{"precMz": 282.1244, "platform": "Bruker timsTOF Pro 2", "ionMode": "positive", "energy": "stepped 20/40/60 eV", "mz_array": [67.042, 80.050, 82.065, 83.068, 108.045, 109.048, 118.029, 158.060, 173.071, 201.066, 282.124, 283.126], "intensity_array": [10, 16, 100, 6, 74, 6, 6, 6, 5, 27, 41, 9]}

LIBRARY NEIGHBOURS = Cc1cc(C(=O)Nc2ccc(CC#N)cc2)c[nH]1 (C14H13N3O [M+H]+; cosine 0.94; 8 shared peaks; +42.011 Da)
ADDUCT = [M+H]+
NEUTRAL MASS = 281.1164
FORMULA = C16H15N3O2
SMILES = Cc1cnc(-c2cccc(NC(=O)c3cccn3C)c2)o1
NAME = 1-methyl-N-[3-(5-methyl-1,3-oxazol-2-yl)phenyl]-1H-pyrrole-2-carboxamide
